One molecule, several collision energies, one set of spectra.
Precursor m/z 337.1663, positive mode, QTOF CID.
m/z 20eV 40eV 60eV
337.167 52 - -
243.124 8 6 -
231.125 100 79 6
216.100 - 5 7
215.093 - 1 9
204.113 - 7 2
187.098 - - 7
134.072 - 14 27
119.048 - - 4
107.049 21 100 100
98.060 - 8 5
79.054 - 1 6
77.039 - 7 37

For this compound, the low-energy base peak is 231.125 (C12H15N4O+) and the high-energy base peak is 107.049 (C7H7O+).
- Precursor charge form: [M+H]+
- So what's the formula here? C19H20N4O2
- In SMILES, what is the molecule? CCc1cc(=O)[nH]c(-c2ccc(N(C)Cc3ccc(O)cc3)nc2)n1
